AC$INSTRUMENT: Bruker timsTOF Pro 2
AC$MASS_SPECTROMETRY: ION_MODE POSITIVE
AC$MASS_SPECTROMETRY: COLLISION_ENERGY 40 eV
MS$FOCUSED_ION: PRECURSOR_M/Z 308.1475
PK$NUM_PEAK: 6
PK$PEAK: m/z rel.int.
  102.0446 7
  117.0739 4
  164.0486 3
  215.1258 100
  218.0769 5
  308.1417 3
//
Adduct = [M+Na]+
Candidate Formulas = C15H19N5O (-2.4 ppm), C9H24ClN5O3 (+5.3 ppm), C8H24N5O4P (+5.9 ppm); 13 CHNOPSFCl formulas within 10 ppm
Formula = C15H19N5O
Fragments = 215.1258 C10H16N4Na+
Groups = amide; piperidine
Smiles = O=C(c1ccc[nH]1)N1CCCC(c2nnc3n2CCC3)C1
